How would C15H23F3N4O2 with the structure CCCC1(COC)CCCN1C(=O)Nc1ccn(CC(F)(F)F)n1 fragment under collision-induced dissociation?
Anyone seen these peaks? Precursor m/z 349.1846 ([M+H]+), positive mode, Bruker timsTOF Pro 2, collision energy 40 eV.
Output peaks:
81.071 : 4 C6H9+
84.081 : 2 C5H10N+
98.097 : 9 C6H12N+
109.102 : 14 C8H13+
122.036 : 3
124.113 : 3 C8H14N+
126.129 : 100 C8H16N+
128.071 : 2
158.155 : 5 C9H20NO+
166.060 : 15 C5H7F3N3+
172.033 : 5
192.039 : 66 C6H5F3N3O+
317.159 : 3 C14H20F3N4O+
CCS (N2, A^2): 176.2
